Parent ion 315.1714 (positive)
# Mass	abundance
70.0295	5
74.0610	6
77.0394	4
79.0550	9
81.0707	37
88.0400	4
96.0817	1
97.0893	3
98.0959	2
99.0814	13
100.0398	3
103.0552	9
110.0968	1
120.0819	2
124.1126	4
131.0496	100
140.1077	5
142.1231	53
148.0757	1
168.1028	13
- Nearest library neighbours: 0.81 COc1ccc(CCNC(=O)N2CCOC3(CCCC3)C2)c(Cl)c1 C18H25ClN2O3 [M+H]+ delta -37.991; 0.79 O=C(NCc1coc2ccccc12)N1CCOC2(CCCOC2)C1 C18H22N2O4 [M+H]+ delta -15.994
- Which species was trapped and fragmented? [M+H]+
- Uncharged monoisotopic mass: 314.1630
- Candidate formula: C18H22N2O3
- Give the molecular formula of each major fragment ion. 168.1028 C9H14NO2+, 142.1231 C8H16NO+, 131.0496 C9H7O+, 99.0814 C6H11O+, 81.0707 C6H9+
- Which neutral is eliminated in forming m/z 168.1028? C9H9NO
- 2D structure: O=C(NCc1coc2ccccc12)N1CCOC2(CCCC2)C1
- MS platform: Bruker timsTOF Pro 2
- Which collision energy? 40 eV
- Collision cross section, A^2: 175.2
